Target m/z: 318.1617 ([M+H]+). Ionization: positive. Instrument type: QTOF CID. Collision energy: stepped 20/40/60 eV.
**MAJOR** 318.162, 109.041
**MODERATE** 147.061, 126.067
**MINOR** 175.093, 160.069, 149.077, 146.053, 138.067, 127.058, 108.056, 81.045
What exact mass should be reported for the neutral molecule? 317.1540. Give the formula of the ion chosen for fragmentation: C17H21FN3O2+. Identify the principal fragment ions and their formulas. 147.061 C10H8F+. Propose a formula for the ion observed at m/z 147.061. C10H8F+. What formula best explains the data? C17H20FN3O2. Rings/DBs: 9. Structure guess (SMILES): Cn1cnc(C(=O)NCC2(c3ccc(F)cc3)CCOCC2)c1.
